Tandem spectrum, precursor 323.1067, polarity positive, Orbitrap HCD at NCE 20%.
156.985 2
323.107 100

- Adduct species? [M+H]+
- What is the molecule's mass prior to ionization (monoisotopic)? 322.0997
- Formulas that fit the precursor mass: C15H16ClFN4O (-0.8 ppm), C13H20F2N2OS2 (+2.8 ppm), C14H23ClO4S (-3.5 ppm), C12H17ClF2N4O2 (-4.3 ppm), C11H22F3O3PS (+4.6 ppm); 37 CHNOPSFCl formulas within 5 ppm
- Which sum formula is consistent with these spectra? C15H16ClFN4O
- Structural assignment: c1(F)cccc(Cl)c1C(=O)N1CCN(c2nccn2C)CC1
